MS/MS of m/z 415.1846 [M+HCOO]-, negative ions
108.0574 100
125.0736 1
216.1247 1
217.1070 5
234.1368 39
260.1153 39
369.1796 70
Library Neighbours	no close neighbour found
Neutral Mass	370.1866
Candidate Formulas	C17H22N8O2 (-0.5 ppm), C16H29ClF2N2O3 (+7.9 ppm), C20H26N4OS (+9.9 ppm); 60 CHNOPSFCl formulas within 10 ppm
Formula	C17H22N8O2
Fragments	369.1796 C17H21N8O2-, 234.1368 C11H16N5O-, 108.0574 C5H6N3-
Smiles	CNc1cnc(C(=O)NC2CCCC2NC(=O)c2cnc(NC)cn2)cn1
Instrument	Bruker timsTOF Pro 2
Collision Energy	40 eV
Ccs	194.6
